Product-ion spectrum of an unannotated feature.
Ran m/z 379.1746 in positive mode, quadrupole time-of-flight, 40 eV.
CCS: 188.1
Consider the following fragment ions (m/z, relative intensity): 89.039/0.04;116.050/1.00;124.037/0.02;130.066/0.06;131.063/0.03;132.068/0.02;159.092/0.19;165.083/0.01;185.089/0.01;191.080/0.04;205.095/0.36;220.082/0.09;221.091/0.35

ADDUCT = [M+H]+
FORMULA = C19H21F3N4O
SMILES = FC(F)(F)Cn1nc(C)c(C2COCCN2Cc2ccc(C#N)cc2)c1C
